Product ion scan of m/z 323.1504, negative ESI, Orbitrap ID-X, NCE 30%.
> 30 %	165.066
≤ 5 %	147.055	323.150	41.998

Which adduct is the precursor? [M-H]-
Possible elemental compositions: C13H21ClN8 (-0.3 ppm), C10H24N6O4S (-0.9 ppm), C15H26F2O3S (+1.9 ppm), C18H20N4O2 (-2.9 ppm); 17 CHNOPSFCl formulas within 5 ppm
Identify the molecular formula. C18H20N4O2
In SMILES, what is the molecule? Cc1cc(C)c(C(=O)NCCc2nc3ccccc3n2C)c(=O)[nH]1
